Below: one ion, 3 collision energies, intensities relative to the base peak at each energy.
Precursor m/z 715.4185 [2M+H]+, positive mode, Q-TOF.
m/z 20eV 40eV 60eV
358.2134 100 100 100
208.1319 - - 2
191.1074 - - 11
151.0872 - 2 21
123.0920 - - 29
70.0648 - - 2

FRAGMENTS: 358.2134 C20H28N3O3+, 191.1074 C12H15O2+, 151.0872 C8H11N2O+, 123.0920 C7H11N2+
FORMULA: C20H27N3O3
SMILES: COc1ccc(C2CCCN2C(=O)Cc2c(C)nn(C)c2C)cc1OC
NAME: 1-[2-(3,4-dimethoxyphenyl)pyrrolidin-1-yl]-2-(1,3,5-trimethyl-1H-pyrazol-4-yl)ethan-1-one
